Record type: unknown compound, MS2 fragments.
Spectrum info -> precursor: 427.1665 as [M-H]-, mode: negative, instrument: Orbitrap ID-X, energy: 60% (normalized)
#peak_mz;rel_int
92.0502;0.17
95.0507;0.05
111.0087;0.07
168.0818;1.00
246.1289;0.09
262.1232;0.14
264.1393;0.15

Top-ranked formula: C26H24N2O4
Structure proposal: O=C(Nc1ccccc1)Nc1ccc(-c2ccc(C(=O)C3CCCC3C(=O)O)cc2)cc1
